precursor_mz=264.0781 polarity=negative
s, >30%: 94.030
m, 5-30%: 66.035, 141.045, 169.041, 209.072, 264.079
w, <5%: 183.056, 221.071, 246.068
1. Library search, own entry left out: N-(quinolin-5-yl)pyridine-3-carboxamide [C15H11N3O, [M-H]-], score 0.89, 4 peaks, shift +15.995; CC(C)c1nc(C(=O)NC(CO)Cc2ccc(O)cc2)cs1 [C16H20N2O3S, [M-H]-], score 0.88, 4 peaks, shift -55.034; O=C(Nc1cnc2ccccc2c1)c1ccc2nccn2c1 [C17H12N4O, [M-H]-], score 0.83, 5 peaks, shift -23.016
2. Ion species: [M-H]-
3. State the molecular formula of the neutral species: C15H11N3O2
4. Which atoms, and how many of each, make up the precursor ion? C15H10N3O2-
5. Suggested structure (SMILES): O=C(Nc1cnc2ccccc2c1)c1cc[nH]c(=O)c1
6. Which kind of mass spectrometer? Bruker timsTOF Pro 2
7. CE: 40 eV
8. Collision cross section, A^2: 160.4
